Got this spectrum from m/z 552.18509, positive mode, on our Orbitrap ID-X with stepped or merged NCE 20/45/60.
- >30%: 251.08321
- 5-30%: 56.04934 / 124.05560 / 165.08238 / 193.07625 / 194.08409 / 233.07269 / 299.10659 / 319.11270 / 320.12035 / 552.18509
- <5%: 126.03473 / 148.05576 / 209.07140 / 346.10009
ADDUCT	[M+H]+
CANDIDATE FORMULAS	C31H23F2N5O3 (+1.7 ppm), C22H35Cl2F4N3O2S (+2.7 ppm), C22H41Cl2FNO5PS (-4.7 ppm); 253 CHNOPSFCl formulas within 5 ppm
FORMULA	C31H23F2N5O3
FRAGMENTS	209.07140 C13H9N2O+, 193.07625 C13H9N2+, 165.08238 C9H10FN2+
CLASS	Benzenoids > Benzene and substituted derivatives > Anilides
GROUPS	amide, benzene ring, pyridine, pyrazole, aryl fluoride
SMILES	Cc1c(C(=O)Nc2ccc(Oc3ccnc4[nH]cc(-c5ccccc5)c34)c(F)c2)c(=O)n(-c2ccc(F)cc2)n1C
